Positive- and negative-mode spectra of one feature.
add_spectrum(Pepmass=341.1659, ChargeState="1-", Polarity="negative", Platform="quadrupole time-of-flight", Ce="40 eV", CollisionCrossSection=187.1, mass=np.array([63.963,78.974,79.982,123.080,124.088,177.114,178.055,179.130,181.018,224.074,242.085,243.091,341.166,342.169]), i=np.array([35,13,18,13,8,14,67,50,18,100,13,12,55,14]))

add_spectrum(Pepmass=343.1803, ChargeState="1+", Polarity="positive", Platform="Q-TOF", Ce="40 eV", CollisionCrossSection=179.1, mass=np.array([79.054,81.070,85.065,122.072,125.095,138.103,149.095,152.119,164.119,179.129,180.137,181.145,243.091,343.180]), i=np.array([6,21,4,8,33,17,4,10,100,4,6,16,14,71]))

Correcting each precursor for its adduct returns 342.1732 from 341.1659 as [M-H]-, 342.1730 from 343.1803 as [M+H]+.
{"formula": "C15H26N4O3S", "fragments": "from the [M-H]- precursor, 181.018 C6H5N4OS-; 179.130 C9H15N4-; 178.055 C6H12NO3S-; 79.982 H2NO2S-; 63.963 O2S-", "smiles": "C(C1CCCCO1)S(=O)(=O)NC1CCc2nnc(C(C)C)n2C1", "name": "1-(oxan-2-yl)-N-[3-(propan-2-yl)-5H,6H,7H,8H-[1,2,4]triazolo[4,3-a]pyridin-6-yl]methanesulfonamide"}
